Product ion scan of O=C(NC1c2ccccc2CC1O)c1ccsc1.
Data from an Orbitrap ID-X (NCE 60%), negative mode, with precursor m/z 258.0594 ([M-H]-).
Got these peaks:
- 30-100%: 41.9981 [CNO-] 82.9956 [C4H3S-]
- 5-30%: 44.9977 56.9800 128.0502 [C9H6N-]
- 0-5%: 126.0015 [C5H4NOS-] 156.0449 [C10H6NO-] 197.0429
